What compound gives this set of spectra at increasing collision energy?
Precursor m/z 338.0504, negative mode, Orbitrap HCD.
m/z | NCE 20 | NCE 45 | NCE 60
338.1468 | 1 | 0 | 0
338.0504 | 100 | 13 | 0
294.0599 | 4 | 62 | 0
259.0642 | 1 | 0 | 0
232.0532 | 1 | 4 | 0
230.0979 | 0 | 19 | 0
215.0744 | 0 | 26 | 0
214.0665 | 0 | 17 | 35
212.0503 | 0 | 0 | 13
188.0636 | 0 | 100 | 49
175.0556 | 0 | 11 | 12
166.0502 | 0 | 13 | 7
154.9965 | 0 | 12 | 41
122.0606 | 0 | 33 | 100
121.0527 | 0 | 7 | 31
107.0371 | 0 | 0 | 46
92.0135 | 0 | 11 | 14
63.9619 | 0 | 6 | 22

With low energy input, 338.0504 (C15H13FNO5S-) is the prominent product ion; with high energy input, 122.0606 (C7H8NO-) is.
{"adduct": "[M-H]-", "fragments": "294.0599 C14H13FNO3S-, 166.0502 C8H8NO3-, 122.0606 C7H8NO-, 121.0527 C7H7NO-, 107.0371 C6H5NO-, 63.9619 O2S-", "formula": "C15H14FNO5S", "smiles": "COc1cc(NS(=O)(=O)c2cc(F)ccc2C)ccc1C(=O)O"}
